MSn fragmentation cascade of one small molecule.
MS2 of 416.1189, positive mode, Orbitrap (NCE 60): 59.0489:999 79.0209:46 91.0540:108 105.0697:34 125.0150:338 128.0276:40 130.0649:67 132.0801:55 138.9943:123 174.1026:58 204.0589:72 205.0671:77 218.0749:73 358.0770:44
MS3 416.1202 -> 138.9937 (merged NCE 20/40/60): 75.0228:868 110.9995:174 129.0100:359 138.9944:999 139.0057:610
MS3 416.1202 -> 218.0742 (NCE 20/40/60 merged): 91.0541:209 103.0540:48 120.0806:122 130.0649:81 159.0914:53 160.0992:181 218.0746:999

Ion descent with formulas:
C21H23ClN3O2S+ -(C14H19N3OS)-> C7H4ClO+
C21H23ClN3O2S+ -(C10H11ClO2)-> C11H12N3S+
1. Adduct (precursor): [M+H]+
2. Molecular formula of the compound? C21H22ClN3O2S
3. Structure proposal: COCCn1c(CCc2ccccc2)nnc1SCC(=O)c1ccc(Cl)cc1
